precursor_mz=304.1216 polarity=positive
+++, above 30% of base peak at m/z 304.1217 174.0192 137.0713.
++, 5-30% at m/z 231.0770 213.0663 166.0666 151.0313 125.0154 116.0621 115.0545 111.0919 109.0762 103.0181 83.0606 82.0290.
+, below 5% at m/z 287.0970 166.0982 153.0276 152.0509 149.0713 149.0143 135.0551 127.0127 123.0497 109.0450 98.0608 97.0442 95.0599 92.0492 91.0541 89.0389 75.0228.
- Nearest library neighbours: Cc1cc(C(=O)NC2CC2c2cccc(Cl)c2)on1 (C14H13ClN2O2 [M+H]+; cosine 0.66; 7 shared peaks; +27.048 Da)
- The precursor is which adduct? [M+H]+
- Elemental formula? C16H18ClN3O
- What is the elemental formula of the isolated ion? C16H19ClN3O+
- Assign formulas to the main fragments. 137.0713 C7H9N2O+, 125.0154 C7H6Cl+, 116.0621 C9H8+, 115.0545 C9H7+, 111.0919 C6H11N2+, 109.0762 C6H9N2+, 83.0606 C4H7N2+, 82.0290 C4H4NO+
- Diagnostic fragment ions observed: 125.0154 = chlorobenzyl
- Proposed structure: c1(C2CC2NC(=O)c2cn(C)nc2CC)ccc(Cl)cc1
- Name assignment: N-[(1R,2S)-2-(4-chlorophenyl)cyclopropyl]-3-ethyl-1-methyl-1H-pyrazole-4-carboxamide
- Instrument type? Bruker timsTOF Pro 2
- Energy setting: stepped 20/40/60 eV
- CCS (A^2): 173.0
